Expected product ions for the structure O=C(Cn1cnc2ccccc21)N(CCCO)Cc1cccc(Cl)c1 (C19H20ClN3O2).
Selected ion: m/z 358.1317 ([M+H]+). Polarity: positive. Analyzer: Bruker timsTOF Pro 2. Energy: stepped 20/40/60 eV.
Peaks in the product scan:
high, 30-100%: 125.0159, 358.1327 | mid, 5-30%: 119.0611, 131.0622 | low, 0-5%: 89.0393, 99.0003, 137.0162, 159.0561, 166.0428
